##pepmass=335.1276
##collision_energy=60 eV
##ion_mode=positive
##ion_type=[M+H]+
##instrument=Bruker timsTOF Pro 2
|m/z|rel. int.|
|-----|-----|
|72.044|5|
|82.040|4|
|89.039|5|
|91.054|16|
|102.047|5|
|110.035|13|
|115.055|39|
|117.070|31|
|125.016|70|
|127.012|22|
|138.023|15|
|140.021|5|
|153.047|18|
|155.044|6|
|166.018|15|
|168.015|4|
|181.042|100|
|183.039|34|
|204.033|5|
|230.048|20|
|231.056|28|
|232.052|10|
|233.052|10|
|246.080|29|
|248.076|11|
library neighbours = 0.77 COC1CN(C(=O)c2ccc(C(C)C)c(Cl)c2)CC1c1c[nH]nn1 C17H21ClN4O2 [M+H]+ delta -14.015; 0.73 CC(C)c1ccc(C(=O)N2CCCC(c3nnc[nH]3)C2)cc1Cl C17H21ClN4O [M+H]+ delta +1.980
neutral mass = 334.1197
formula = C16H19ClN4O2
fragments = 181.042 C10H10ClO+, 125.016 C7H6Cl+, 115.055 C9H7+
smiles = CC(C)c1ccc(C(=O)Nc2ccn(CCC(N)=O)n2)cc1Cl
name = N-[1-(2-carbamoylethyl)-1H-pyrazol-3-yl]-3-chloro-4-(propan-2-yl)benzamide
